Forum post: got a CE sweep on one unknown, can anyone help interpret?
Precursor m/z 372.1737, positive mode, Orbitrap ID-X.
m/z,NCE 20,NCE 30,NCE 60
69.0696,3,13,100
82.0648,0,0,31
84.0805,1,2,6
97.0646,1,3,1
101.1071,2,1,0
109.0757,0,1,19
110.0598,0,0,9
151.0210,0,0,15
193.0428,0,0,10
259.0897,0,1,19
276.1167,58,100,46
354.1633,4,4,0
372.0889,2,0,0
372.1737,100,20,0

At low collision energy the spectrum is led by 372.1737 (C20H26N3O2S+); at high energy, 69.0696 (C5H9+) takes over.
1. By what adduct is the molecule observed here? [M+H]+
2. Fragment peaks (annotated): 276.1167 C14H18N3OS+; 259.0897 C14H15N2OS+; 193.0428 C9H9N2OS+; 82.0648 C5H8N+; 69.0696 C5H9+
3. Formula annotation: C20H25N3O2S
4. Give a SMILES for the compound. C1CC(c2nnc(-c3ccccc3OC)s2)CCN1C(=O)C1CCCC1
